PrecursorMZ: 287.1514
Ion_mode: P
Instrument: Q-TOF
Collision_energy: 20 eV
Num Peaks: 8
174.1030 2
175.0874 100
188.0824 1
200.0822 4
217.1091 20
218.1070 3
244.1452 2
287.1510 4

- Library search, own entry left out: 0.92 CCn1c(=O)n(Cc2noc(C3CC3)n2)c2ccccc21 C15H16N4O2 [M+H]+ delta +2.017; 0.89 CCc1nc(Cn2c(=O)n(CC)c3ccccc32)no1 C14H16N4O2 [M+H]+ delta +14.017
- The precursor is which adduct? [M+H]+
- If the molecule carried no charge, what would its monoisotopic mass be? 286.1430
- Which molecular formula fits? C15H18N4O2
- Deduced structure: CC(C)c1nc(CNc2ccc3c(c2)C(=O)NCC3)no1
